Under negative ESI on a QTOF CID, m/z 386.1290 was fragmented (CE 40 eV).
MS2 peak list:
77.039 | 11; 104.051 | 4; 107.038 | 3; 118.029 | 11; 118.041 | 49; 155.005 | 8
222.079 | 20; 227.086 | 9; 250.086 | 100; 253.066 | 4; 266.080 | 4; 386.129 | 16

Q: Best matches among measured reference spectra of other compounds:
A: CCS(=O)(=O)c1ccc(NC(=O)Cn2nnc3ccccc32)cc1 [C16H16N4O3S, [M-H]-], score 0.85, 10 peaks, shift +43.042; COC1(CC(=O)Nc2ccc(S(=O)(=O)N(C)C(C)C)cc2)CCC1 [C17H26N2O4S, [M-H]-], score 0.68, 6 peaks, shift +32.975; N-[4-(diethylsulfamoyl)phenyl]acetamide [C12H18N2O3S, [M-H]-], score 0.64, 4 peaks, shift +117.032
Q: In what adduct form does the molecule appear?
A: [M-H]-
Q: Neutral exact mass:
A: 387.1365
Q: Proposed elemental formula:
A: C18H21N5O3S
Q: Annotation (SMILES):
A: n1nn(CC(=O)Nc2ccc(S(=O)(=O)N(C)C(C)C)cc2)c2ccccc12
